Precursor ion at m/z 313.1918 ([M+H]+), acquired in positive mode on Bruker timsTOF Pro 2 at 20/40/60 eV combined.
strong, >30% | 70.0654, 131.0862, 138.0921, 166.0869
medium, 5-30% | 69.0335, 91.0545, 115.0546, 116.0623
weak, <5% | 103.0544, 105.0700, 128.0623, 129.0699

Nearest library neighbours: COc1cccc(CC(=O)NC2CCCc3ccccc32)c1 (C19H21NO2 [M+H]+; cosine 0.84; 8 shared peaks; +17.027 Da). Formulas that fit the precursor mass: C16H25FN2O3 (-1.3 ppm), C10H26FN6O2P (+2.0 ppm), C19H24N2O2 (+2.4 ppm), C14H25ClN6 (+5.1 ppm); 26 CHNOPSFCl formulas within 10 ppm. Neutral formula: C19H24N2O2. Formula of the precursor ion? C19H25N2O2+. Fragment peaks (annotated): 138.0921 C8H12NO+; 131.0862 C10H11+; 70.0654 C4H8N+. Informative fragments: 91.0545 = benzyl/tropylium; 70.0654 = pyrrolinium (proline/pyrrolidine immonium). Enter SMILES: O=C(NCc1ccc(C2CC2)cc1)C1CCCN1C(=O)C1CC1. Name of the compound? (2S)-1-cyclopropanecarbonyl-N-[(4-cyclopropylphenyl)methyl]pyrrolidine-2-carboxamide.
